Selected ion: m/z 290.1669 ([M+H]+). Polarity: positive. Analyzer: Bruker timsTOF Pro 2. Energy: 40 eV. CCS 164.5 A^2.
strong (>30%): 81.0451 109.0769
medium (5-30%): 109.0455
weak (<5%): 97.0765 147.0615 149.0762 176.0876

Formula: C16H20FN3O
Smiles: CCn1nccc1CN1CC(O)CC1c1ccc(F)cc1
